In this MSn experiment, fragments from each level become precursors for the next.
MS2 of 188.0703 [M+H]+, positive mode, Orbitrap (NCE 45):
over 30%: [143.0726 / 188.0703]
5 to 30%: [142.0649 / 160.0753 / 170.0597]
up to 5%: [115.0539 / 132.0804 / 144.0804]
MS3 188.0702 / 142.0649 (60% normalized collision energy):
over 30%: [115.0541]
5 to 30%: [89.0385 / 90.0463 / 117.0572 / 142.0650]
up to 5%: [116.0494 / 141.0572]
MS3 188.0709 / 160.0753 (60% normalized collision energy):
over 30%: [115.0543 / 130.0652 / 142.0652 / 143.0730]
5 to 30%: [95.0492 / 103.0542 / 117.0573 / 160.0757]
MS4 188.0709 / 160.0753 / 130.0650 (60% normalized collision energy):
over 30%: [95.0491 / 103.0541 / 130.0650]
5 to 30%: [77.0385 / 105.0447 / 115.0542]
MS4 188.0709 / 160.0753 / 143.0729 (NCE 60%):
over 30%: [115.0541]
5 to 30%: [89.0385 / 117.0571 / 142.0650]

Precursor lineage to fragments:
C11H10NO2+, minus CH2O2 gives C10H8N+
C11H10NO2+, minus CO gives C10H10NO+, minus CH2O gives C9H8N+
C11H10NO2+, minus CO gives C10H10NO+, minus HO gives C10H9N+
formula: C11H9NO2
smiles: O=C(O)Cc1cnc2ccccc2c1
name: 2-(QUINOLIN-3-YL)ACETIC ACID
